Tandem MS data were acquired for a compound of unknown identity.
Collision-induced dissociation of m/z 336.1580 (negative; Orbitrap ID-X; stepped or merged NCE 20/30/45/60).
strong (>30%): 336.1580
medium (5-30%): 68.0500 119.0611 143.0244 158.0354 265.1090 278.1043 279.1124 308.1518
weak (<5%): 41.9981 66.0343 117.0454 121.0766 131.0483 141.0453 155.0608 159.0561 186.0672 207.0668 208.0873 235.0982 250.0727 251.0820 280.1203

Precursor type [M-H]-; M(neutral) = 336.1580 + 1.0073 = 337.1653 Da.
Accurate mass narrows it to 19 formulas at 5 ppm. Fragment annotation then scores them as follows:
C17H19N7O +0.5 ppm, 99%
C17H27N3S2 +1.9 ppm, 74%
C14H20FN7O2 -2.9 ppm, 92%
Highest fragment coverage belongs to C17H19N7O, which deviates by +0.5 ppm and has RDBE 12.
Fragment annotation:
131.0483 C7H5N3-, loss of C10H13N4O
121.0766 C7H9N2-, loss of C10H9N5O
119.0611 C7H7N2-, loss of C10H11N5O
Compound: CCn1nnnc1-c1cccc(NC(=O)c2cnc3n2CCCC3)c1; Formula: C17H19N7O
